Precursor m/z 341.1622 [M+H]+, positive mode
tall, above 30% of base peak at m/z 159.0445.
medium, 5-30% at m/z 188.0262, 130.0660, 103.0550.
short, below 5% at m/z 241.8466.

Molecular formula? C18H20N4O3
Precursor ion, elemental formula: C18H21N4O3+
Determine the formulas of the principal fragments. 159.0445 C10H7O2+; 130.0660 C9H8N+; 103.0550 C8H7+
Which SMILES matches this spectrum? Cc1ccc2oc(C(=O)N3CCC(O)(Cn4ccnn4)CC3)cc2c1
MS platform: Bruker timsTOF Pro 2
Collision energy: 40 eV
